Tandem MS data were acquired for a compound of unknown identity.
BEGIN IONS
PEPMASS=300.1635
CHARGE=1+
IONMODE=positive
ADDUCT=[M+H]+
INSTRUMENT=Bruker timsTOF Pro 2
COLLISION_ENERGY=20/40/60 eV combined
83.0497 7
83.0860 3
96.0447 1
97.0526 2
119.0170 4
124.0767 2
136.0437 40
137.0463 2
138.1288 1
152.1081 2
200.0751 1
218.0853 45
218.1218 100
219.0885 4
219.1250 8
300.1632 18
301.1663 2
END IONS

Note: [M+H]+ assumed; M = 300.1635 - 1.0073 = 299.1562 Da.
Within 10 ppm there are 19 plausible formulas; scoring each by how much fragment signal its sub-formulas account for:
C15H25NO3S +2.4 ppm, 97%
C9H26N5O2PS +5.8 ppm, 96%
C8H22FN7O2S +7.5 ppm, 95%
C15H25NO3S was retained as the molecular formula: +2.4 ppm, RDBE 4, best fragment agreement.
Main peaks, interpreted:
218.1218 C10H20NO2S+, loss of C5H6O
218.0853 C9H16NO3S+, loss of C6H10
136.0437 C4H10NO2S+, loss of C11H16O
119.0170 C4H7O2S+, loss of C11H19NO
83.0860 C6H11+, loss of C9H15NO3S
83.0497 C5H7O+, loss of C10H19NO2S
Cleaved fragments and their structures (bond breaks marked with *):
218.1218 *N(C1CCCCC1)C1CCS(=O)(=O)C1
218.0853 *N(C(=O)CCC=C)C1CCS(=O)(=O)C1
136.0437 *N(*)C1CCS(=O)(=O)C1
119.0170 *C1CCS(=O)(=O)C1
Top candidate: N-cyclohexyl-N-(1,1-dioxo-1lambda6-thiolan-3-yl)pent-4-enamide, C15H25NO3S, SMILES C=CCCC(=O)N(C1CCCCC1)C1CCS(=O)(=O)C1
